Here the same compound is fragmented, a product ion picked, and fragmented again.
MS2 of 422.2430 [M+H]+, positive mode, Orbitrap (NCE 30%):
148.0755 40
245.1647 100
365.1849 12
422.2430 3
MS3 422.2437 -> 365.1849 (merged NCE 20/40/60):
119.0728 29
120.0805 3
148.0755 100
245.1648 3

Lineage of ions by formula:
C25H32N3O3+ -(C3H7N)-> C22H25N2O3+
FORMULA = C25H31N3O3
SMILES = CN(C)c1ccc(C(=O)N2CCCC(COc3ccc(C(=O)NC4CC4)cc3)C2)cc1
NAME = N-CYCLOPROPYL-4-({1-[4-(DIMETHYLAMINO)BENZOYL]PIPERIDIN-3-YL}METHOXY)BENZAMIDE
